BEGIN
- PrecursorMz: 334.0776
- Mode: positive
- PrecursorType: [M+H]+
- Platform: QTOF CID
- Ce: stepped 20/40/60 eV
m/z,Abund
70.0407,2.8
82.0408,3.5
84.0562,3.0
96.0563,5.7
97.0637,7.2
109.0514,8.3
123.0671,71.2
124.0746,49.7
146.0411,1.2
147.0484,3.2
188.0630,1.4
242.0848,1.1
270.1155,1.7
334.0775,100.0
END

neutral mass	333.0696
precursor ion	C14H13FN5O2S+
fragments	109.0514 C4H5N4+
formula	C14H12FN5O2S
rdbe	11
groups	aniline nitrogen, sulfonamide, benzene ring, pyridine, aryl fluoride
smiles	O=S(=O)(c1cnc2ccc(F)cc2c1)N1CCCn2ncnc21
